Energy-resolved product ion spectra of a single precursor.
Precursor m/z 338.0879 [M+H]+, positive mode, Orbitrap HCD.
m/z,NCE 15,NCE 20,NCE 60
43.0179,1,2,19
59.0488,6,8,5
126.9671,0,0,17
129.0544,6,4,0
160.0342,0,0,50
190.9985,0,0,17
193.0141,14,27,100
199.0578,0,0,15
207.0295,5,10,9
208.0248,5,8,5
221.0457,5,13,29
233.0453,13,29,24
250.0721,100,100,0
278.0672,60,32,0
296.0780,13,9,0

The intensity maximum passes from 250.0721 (C13H16NS2+) at low energy to 193.0141 (C10H9S2+) at high energy.
{"fragments": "296.0780 C14H18NO2S2+; 278.0672 C14H16NOS2+; 250.0721 C13H16NS2+; 193.0141 C10H9S2+; 190.9985 C10H7S2+; 43.0179 C2H3O+", "formula": "C16H19NO3S2", "smiles": "CC(=O)OC(C)(C)C(=O)NCCc1ccc(-c2cccs2)s1"}
